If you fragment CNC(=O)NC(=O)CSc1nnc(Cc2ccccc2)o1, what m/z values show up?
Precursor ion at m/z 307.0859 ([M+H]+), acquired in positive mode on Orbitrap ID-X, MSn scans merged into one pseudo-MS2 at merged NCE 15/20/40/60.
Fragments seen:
{91.0541, 100}
{276.0439, 64}
{57.0446, 36}
{117.0698, 22}
{250.0645, 12}
{65.0385, 9}
{191.0814, 9}
{173.0710, 9}
{85.9694, 9}
{103.0541, 4}
{132.0225, 3}
{87.9850, 3}
{102.9960, 2}
{233.0381, 2}
